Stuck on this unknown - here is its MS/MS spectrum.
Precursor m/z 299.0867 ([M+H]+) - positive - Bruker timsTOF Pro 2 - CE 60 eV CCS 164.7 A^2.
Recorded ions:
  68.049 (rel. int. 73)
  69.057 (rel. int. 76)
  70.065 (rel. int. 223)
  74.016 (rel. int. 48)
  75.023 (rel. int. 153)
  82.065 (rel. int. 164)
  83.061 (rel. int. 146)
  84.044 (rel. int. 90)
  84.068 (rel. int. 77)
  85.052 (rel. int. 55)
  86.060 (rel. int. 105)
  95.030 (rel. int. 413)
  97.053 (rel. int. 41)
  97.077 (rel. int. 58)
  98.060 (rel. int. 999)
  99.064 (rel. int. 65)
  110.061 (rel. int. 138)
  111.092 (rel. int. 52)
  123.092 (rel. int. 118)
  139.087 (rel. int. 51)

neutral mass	298.0787
precursor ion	C13H16FN2O3S+
fragments	98.060 C5H8NO+, 95.030 C6H4F+, 82.065 C5H8N+, 75.023 C6H3+, 70.065 C4H8N+
diagnostic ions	70.065 = pyrrolinium (proline/pyrrolidine immonium)
formula	C13H15FN2O3S
rdbe	7
groups	lactam, sulfonamide, benzene ring, piperazine, aryl fluoride
name	2-(2-fluorobenzenesulfonyl)-octahydropyrrolo[1,2-a]pyrazin-6-one
smiles	O=C1CCC2CN(S(=O)(=O)c3ccccc3F)CCN12
